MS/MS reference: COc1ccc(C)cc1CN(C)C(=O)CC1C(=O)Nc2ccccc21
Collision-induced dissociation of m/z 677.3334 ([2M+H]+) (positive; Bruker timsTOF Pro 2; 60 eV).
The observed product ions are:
LARGE: 135.081. MEDIUM: 105.070 107.087.
Collision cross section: 254.7
